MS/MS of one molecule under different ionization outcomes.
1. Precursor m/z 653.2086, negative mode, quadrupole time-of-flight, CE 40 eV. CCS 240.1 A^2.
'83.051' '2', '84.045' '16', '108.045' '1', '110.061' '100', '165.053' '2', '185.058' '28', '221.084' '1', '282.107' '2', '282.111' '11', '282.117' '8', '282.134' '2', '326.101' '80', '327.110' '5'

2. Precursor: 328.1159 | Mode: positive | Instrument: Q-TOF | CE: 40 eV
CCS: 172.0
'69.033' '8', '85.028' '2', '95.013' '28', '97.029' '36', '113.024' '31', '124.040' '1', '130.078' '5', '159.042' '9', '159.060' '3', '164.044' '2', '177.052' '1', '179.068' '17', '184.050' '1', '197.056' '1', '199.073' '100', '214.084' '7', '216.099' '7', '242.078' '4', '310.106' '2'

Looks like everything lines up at 327.1079 from 653.2086 as [2M-H]-, 327.1086 from 328.1159 as [M+H]+ neutral.
- Which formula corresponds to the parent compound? C16H16F3NO3
- Annotate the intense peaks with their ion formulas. from the [M+H]+ precursor, 199.073 C11H10F3+; 159.042 C8H6F3+; 113.024 C5H5O3+; 97.029 C5H5O2+; 95.013 C5H3O2+
- Substance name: 1-{3-[3-(trifluoromethyl)phenyl]pyrrolidine-1-carbonyl}cyclopropane-1-carboxylic acid
- Compound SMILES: O=C(O)C1(C(=O)N2CCC(c3cccc(C(F)(F)F)c3)C2)CC1
